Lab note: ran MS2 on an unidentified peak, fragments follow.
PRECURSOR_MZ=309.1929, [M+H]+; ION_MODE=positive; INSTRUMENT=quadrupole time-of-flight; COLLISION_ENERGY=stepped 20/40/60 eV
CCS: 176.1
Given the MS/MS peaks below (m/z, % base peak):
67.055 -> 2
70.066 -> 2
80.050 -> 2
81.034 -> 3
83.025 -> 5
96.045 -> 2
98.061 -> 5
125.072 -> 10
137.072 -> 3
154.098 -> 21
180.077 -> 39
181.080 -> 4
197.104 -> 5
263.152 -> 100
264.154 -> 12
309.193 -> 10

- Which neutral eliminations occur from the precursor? C2H6O (ethanol) to 263.152
- Proposed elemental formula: C15H24N4O3
- SMILES: CCOC1CCCC1NC(=O)N1CCC(c2nc(C)no2)C1
